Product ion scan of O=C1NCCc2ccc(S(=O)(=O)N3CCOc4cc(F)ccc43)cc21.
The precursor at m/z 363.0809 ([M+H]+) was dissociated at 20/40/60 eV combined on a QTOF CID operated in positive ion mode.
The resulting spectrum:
# MZ|abundance (%)|annotation
152.052|100|C8H10NS+
147.069|68|
363.082|65|C17H16FN2O4S+
212.038|22|
124.057|19|C7H7FN+
104.050|10|
138.036|9|C7H5FNO+
118.042|9|
129.058|5|
165.001|5|C8H5O2S+
111.025|4|C6H4FO+
97.046|4|C6H6F+
125.040|4|C7H6FO+
90.047|3|
83.030|3|C5H4F+
194.028|3|
CCS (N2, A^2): 173.2
